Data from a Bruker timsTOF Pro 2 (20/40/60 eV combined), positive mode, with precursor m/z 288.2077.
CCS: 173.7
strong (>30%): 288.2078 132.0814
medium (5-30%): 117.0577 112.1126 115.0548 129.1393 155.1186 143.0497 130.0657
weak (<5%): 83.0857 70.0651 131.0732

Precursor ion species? [M+H]+. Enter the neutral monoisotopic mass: 287.1998. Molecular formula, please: C17H25N3O. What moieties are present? amide, primary amine, secondary amine, benzene ring, piperidine. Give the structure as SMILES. CC1(CNC(=O)C2(N)Cc3ccccc3C2)CCCNC1.
